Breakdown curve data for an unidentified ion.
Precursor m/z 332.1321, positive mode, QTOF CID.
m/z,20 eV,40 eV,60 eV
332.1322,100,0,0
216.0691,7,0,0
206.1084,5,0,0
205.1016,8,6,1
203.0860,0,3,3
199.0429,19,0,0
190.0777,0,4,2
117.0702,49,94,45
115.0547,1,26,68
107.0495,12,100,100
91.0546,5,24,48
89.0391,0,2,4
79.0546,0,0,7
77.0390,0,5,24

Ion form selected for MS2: [M+H]+. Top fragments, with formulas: 199.0429 C9H11O3S+; 117.0702 C9H9+; 115.0547 C9H7+; 91.0546 C7H7+; 77.0390 C6H5+. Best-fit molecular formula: C18H21NO3S. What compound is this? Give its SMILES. O=S(=O)(CCO)c1ccc(CNC2Cc3ccccc3C2)cc1.
